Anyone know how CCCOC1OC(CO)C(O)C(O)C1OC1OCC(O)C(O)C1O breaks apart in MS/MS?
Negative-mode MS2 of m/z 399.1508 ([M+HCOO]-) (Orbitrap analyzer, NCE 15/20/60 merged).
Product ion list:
# dominant (above 30% of base peak)
353.1426 [C14H25O10-] 221.1023 [C9H17O6-]
# intermediate (5-30%)
101.0241 [C4H5O3-] 85.0292 [C4H5O2-] 73.0292 [C3H5O2-] 71.0135 [C3H3O2-] 59.0135 [C2H3O2-] 44.9979 [CHO2-]
# minor (below 5%)
113.0242 [C5H5O3-] 83.0135 [C4H3O2-] 57.0342 [C3H5O-] 55.0186 [C3H3O-]
